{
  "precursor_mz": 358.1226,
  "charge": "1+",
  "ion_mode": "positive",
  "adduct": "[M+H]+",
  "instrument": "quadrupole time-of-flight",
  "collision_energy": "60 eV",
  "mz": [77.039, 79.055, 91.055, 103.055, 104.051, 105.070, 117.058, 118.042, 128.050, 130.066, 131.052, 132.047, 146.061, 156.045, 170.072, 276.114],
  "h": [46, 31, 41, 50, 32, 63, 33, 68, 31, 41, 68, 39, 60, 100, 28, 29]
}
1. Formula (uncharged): C18H19N3O3S
2. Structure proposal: c1c(C)ccc(S(=O)(=O)Nc2cc(-c3ccccc3OC)n[nH]2)c1C
